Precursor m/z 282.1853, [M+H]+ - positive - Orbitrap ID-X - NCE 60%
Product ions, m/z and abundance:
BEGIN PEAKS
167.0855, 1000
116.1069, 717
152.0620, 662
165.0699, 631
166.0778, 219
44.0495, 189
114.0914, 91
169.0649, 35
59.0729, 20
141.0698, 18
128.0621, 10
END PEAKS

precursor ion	C19H24NO+
formula	C19H23NO
rdbe	9
name	diphenylpyraline
smiles	CN1CCC(OC(c2ccccc2)c2ccccc2)CC1
